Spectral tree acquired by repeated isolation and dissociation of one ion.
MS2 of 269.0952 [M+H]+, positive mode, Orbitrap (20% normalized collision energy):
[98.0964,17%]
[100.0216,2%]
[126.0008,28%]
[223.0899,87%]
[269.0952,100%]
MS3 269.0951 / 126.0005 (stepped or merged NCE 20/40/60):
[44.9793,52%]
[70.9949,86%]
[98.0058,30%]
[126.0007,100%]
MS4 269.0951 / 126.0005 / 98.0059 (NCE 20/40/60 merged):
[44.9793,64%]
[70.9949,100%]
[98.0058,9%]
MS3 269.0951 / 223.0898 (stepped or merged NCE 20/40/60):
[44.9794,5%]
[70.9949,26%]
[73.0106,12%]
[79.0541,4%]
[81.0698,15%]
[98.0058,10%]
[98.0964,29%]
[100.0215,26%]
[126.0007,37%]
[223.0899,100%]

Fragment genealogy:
C12H17N2O3S+, minus C7H13NO2 gives C5H4NOS+, minus CO gives C4H4NS+
C12H17N2O3S+, minus CH2O2 gives C11H15N2OS+
Which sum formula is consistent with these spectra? C12H16N2O3S. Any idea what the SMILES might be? Cc1ncsc1C(=O)NC1(C(=O)O)CCCCC1.
